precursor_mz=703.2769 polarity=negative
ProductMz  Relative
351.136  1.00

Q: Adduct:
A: [2M-H]-
Q: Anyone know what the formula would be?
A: C20H20N2O4
Q: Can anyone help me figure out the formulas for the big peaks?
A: 351.136 C20H19N2O4-
Q: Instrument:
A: Bruker timsTOF Pro 2
Q: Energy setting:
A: 20 eV
Q: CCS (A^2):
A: 259.7
